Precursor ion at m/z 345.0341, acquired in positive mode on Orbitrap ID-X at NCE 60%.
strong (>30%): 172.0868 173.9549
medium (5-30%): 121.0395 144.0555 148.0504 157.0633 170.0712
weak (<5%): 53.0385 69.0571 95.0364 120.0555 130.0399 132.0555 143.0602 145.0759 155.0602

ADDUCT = [M+H]+
NEUTRAL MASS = 344.0273
PRECURSOR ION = C15H14BrN4O+
FRAGMENTS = 173.9549 C5H5BrNO+, 172.0868 C10H10N3+, 170.0712 C10H8N3+, 157.0633 C9H7N3+, 144.0555 C8H6N3+
FORMULA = C15H13BrN4O
RDBE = 11
GROUPS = aniline nitrogen; nitrile; pyridine; pyrrolidine; aryl bromide
SMILES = N#Cc1cccc(N2CCC(Oc3ccncc3Br)C2)n1
